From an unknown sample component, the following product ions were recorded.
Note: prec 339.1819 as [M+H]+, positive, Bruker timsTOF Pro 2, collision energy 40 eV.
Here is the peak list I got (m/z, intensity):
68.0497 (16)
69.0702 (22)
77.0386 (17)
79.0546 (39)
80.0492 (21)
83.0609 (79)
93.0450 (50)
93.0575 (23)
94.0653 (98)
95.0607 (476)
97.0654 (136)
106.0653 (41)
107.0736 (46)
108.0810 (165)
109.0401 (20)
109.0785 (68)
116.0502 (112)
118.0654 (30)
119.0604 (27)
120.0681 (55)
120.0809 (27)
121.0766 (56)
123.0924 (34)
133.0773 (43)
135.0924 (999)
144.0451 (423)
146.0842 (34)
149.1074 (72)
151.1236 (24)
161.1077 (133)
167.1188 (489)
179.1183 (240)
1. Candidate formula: C19H22N4O2
2. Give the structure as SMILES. Cc1cc(C#N)ccc1C(=O)NCC1CCCOC1c1cnn(C)c1
